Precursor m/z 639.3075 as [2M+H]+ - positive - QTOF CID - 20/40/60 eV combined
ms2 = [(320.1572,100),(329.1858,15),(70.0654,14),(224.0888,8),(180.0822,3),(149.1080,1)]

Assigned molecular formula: C17H19F2N3O
What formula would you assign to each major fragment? 320.1572 C17H20F2N3O+, 70.0654 C4H8N+
Diagnostic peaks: 70.0654 = pyrrolinium (proline/pyrrolidine immonium)
How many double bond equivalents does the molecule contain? 9
What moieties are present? amide, benzene ring, pyrrolidine, pyrazole, aryl fluoride
Tentative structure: Cc1n[nH]c(C)c1C1CCCN1C(=O)Cc1ccc(F)c(F)c1
